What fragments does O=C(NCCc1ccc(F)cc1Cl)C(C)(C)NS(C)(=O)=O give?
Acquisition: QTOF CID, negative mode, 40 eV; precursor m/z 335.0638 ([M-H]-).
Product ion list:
# m/z (Th), Int.
78.9732, 6
78.9857, 5
93.9969, 41
101.0717, 11
134.0285, 22
143.0069, 100
179.0493, 7
257.0867, 10
Ion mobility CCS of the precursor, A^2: 170.9
